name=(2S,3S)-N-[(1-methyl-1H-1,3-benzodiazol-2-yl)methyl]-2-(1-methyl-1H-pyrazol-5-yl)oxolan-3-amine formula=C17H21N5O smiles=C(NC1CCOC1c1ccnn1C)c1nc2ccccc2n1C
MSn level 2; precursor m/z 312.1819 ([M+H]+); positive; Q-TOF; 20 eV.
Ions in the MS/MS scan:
s (>30%) | 145.0766 [C9H9N2+]; 312.1828 [C17H22N5O+]
m (5-30%) | 133.0764 [C8H9N2+]; 151.0872 [C8H11N2O+]; 162.1033 [C9H12N3+]; 239.1295; 282.1720 [C16H20N5+]; 294.1716 [C17H20N5+]
w (<5%) | 230.1287 [C13H16N3O+]
CCS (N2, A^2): 168.0
